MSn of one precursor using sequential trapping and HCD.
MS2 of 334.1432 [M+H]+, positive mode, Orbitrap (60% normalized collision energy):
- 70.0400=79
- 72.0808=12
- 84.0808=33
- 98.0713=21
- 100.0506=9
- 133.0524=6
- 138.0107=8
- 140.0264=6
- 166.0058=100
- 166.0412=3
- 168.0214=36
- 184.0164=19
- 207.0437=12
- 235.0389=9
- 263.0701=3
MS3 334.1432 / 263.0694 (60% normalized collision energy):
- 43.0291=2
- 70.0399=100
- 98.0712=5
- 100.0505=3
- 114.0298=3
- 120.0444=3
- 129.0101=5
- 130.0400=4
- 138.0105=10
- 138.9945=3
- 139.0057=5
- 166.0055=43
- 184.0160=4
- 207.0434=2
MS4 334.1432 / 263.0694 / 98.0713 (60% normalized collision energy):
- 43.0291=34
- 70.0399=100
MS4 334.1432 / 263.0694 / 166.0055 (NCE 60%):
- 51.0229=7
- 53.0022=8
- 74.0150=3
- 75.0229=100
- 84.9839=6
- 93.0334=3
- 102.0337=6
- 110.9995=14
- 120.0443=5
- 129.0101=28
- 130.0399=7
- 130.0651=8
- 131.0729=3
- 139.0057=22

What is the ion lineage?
C16H21ClN5O+, minus C4H9N gives C12H12ClN4O+, minus C8H4ClNO gives C4H8N3+
C16H21ClN5O+, minus C4H9N gives C12H12ClN4O+, minus C4H7N3 gives C8H5ClNO+
Formula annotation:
C16H20ClN5O
Propose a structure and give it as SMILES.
c1nc(CNc2ccc(Cl)cc2C(=O)N2CCCC2)n(CC)n1
